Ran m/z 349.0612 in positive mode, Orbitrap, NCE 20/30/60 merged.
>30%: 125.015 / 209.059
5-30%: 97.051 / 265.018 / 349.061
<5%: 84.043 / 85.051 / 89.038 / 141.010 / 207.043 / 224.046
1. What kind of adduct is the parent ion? [M+H]+
2. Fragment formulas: 265.018 C14H11Cl2O+; 209.059 C9H10ClN4+; 141.010 C7H6ClO+; 125.015 C7H6Cl+; 97.051 C3H5N4+
3. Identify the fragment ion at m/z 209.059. C9H10ClN4+
4. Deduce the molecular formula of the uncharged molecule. C16H14Cl2N4O
5. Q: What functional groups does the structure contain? benzene ring; aryl chloride
6. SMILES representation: Clc1ccc(OCc2ccccc2Cl)c(CNc2ncn[nH]2)c1
